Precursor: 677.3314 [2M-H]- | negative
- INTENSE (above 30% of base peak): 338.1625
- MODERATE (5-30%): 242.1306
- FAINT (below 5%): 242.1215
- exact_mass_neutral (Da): 339.1695
- Formula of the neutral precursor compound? C18H21N5O2
- Peak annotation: 338.1625 C18H20N5O2-, 242.1306 C14H16N3O-
- Structural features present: amide, pyrazole
- Write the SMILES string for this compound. O=C(Nc1cc(C23CC4CC(CC(C4)C2)C3)[nH]n1)c1ccc(=O)[nH]n1
- Which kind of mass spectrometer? Bruker timsTOF Pro 2
- CE: 60 eV
- CCS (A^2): 274.5
